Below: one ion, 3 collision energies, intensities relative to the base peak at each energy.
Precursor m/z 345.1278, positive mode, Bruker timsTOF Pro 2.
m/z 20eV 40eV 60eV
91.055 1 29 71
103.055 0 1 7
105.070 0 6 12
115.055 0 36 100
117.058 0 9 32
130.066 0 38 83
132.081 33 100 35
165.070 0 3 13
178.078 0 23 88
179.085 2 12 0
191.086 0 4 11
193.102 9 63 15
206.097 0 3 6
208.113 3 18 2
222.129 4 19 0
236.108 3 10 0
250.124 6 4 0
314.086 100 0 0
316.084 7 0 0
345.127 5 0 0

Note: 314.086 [C17H16NO3S+] is the top peak at low CE, replaced by 115.055 [C9H7+] once the energy is high.
- Adduct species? [M+H]+
- Main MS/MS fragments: 314.086 C17H16NO3S+; 222.129 C16H16N+; 208.113 C15H14N+; 193.102 C15H13+; 191.086 C15H11+; 178.078 C14H10+; 165.070 C13H9+; 132.081 C9H10N+
- What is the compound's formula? C18H20N2O3S
- Structure, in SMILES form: CNS(=O)(=O)CC(=O)N1Cc2ccccc2C(c2ccccc2)C1
